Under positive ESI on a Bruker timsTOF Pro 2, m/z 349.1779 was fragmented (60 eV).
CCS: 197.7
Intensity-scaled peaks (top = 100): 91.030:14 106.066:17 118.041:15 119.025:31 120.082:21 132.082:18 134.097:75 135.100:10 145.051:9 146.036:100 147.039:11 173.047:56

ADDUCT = [M+H]+
FORMULA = C19H20N6O
SMILES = n1cnn(-c2ccc(C(=O)N3CCC(c4ccc(C)nc4)CC3)cn2)c1
